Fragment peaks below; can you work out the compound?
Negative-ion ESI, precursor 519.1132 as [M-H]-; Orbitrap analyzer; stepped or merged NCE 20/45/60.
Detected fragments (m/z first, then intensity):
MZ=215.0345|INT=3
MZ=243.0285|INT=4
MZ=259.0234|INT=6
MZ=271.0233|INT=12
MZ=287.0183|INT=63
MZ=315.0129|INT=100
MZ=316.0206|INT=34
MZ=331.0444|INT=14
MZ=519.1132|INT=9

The [M-H]- assignment implies a neutral mass of 519.1132 + 1.0073 = 520.1205 Da.
We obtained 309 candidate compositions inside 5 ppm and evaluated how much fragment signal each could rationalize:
C23H19F3N4O7 -0.2 ppm, 100%
C25H25FO9S +0.3 ppm, 100%
C20H22FN8O4PS -0.3 ppm, 100%
C19H24ClF2N6O5P +0.5 ppm, 100%
C24H24O13 -2.3 ppm, 99%
Fragment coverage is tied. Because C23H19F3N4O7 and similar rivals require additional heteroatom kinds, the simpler C24H24O13 is chosen (-2.3 ppm; RDBE 13).
Fragment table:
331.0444 C16H11O8-, loss of C8H12O5
316.0206 C15H8O8-, loss of C9H15O5
315.0129 C15H7O8-, loss of C9H16O5
287.0183 C14H7O7-, loss of C10H16O6
271.0233 C14H7O6-, loss of C10H16O7
259.0234 C13H7O6-, loss of C11H16O7
243.0285 C13H7O5-, loss of C11H16O8
What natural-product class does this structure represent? Shikimates and Phenylpropanoids / Flavonoids
The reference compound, COc1c(O)cc(-c2oc3cc(O)cc(O)c3c(=O)c2OC2OC(C)C(OC(C)=O)C(O)C2O)cc1O, has the formula C24H24O13.
